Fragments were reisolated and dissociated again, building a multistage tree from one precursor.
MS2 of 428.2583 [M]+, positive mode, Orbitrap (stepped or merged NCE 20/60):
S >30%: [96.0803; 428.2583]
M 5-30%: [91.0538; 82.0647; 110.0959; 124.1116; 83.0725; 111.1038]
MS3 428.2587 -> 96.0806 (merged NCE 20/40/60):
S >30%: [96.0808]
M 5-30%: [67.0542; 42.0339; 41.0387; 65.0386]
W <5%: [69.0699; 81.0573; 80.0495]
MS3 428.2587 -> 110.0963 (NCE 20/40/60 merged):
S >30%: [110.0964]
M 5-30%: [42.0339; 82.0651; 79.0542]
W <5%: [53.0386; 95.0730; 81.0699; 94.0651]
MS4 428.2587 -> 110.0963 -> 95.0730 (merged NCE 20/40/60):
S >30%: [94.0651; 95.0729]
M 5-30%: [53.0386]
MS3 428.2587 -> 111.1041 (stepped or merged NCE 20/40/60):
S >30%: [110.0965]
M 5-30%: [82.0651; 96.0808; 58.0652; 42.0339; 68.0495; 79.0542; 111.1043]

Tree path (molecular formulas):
C29H34NO2+ -(C22H22O2)-> C7H12N+ -(CH3)-> C6H9N+
C29H34NO2+ -(C22H21O2)-> C7H13N+
FORMULA	C29H34NO2+
SMILES	OC(c1ccccc1)(c1ccccc1)C12CC[N+](CCOCc3ccccc3)(CC1)CC2
NAME	Umeclidinium
